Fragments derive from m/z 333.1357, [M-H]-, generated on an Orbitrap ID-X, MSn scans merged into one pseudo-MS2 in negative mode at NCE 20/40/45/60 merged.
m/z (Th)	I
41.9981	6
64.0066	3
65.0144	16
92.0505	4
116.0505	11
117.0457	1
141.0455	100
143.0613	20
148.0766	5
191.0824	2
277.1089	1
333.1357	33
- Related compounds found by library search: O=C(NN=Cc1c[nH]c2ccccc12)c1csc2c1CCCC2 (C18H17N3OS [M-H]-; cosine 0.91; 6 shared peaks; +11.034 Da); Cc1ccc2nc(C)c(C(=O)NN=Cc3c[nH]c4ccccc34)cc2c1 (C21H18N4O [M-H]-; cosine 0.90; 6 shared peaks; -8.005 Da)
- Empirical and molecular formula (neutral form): C19H18N4O2
- Main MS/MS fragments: 148.0766 C9H10NO-, 143.0613 C9H7N2-, 141.0455 C9H5N2-, 116.0505 C8H6N-, 92.0505 C6H6N-, 41.9981 CNO-
- Identify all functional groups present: amide, benzene ring, indole
- Structure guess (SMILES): CCC(=O)Nc1ccc(C(=O)NN=Cc2c[nH]c3ccccc23)cc1
